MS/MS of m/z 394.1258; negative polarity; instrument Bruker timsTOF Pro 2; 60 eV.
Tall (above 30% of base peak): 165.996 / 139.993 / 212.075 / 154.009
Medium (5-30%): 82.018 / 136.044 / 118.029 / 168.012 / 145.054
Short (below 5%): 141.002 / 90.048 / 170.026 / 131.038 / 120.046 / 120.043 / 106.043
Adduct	[M+HCOO]-
Formula	C14H21F2N3O3S
Fragments	212.075 C10H14NO2S-, 168.012 C7H6NO2S-, 165.996 C7H4NO2S-, 145.054 C9H7NO-, 141.002 C6H5O2S-, 136.044 C4H10NO2S-
Rdbe	5
Groups	sulfonamide, urea, benzene ring
Smiles	CC(C)N(C)S(=O)(=O)c1ccc(CNC(=O)NCC(F)F)cc1
